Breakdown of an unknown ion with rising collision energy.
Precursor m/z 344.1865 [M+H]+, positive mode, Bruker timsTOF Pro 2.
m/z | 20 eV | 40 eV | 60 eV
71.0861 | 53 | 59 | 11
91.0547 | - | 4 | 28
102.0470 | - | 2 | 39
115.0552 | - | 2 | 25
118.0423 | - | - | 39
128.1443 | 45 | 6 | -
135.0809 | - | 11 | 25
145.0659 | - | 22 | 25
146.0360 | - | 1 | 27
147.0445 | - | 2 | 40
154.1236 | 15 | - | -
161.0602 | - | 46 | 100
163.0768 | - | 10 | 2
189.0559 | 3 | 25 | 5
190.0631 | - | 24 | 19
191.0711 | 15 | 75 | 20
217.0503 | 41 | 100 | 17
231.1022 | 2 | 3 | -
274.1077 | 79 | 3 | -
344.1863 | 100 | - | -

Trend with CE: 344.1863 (C20H26NO4+) dominant early, 161.0602 (C10H9O2+) dominant late.
Fragments	274.1077 C15H16NO4+; 217.0503 C12H9O4+; 191.0711 C11H11O3+; 189.0559 C11H9O3+; 161.0602 C10H9O2+; 154.1236 C9H16NO+; 147.0445 C9H7O2+; 146.0360 C9H6O2+
Formula	C20H25NO4
Smiles	COc1ccc2c(CC(=O)N(C3CC3)C(C)C(C)C)cc(=O)oc2c1
Name	N-cyclopropyl-2-(7-methoxy-2-oxo-2H-chromen-4-yl)-N-(3-methylbutan-2-yl)acetamide
